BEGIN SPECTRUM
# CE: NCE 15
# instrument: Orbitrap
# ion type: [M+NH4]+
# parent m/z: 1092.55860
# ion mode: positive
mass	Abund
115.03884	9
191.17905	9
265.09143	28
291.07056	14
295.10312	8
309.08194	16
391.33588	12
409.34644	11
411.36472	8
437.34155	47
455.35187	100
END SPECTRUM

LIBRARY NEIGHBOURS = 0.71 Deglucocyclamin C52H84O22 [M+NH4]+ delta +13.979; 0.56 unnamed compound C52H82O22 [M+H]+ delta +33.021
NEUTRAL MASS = 1074.5247
FORMULA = C52H82O23
CLASS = Terpene glycosides
SMILES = CC1(C)CCC2(C(=O)OC3OC(CO)C(O)C(O)C3O)C(O)CC3(C)C(=CCC4C5(C)CCC(OC6OC(C(=O)O)C(OC7OCC(O)C(O)C7O)C(OC7OCC(O)(CO)C7O)C6O)C(C)(C)C5CCC43C)C2C1
